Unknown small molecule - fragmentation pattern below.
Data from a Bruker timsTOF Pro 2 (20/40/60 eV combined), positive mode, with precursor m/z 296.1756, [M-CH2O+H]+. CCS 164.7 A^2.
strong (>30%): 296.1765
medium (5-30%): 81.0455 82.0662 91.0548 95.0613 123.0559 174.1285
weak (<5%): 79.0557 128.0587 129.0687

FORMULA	C19H23N3O2
GROUPS	urea, benzene ring, pyridine, morpholine
NAME	2,2,6-trimethyl-N-(2-phenylpyridin-3-yl)morpholine-4-carboxamide
SMILES	CC1CN(C(=O)Nc2cccnc2-c2ccccc2)CC(C)(C)O1
